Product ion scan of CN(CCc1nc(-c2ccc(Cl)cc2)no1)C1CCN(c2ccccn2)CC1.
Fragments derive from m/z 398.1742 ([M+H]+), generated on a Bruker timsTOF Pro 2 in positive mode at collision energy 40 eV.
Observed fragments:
m/z 78.034 (I 0.04) "C5H4N+"
m/z 84.081 (I 1.00) "C5H10N+"
m/z 107.061 (I 0.92) "C6H7N2+"
m/z 133.077 (I 0.11) "C8H9N2+"
m/z 159.093 (I 0.09)
m/z 161.108 (I 0.35)
CCS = 185.0
